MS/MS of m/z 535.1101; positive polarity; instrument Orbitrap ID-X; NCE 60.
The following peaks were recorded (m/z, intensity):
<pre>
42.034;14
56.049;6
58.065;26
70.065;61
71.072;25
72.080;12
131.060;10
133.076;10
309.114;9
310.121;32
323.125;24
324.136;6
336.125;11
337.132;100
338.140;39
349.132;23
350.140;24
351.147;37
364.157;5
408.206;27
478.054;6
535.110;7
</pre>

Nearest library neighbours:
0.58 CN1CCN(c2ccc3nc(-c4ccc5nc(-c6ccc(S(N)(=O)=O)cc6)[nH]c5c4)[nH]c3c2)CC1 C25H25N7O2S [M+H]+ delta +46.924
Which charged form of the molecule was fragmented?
[M+H]+
What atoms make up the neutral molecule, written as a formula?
C25H23IN6
What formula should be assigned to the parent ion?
C25H24IN6+
Which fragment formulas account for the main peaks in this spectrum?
338.140 C21H16N5+; 337.132 C21H15N5+; 70.065 C4H8N+
Which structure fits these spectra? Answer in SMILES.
CN1CCN(c2ccc3nc(-c4ccc5nc(-c6ccccc6I)[nH]c5c4)[nH]c3c2)CC1
What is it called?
ortho-iodoHoechst 33258
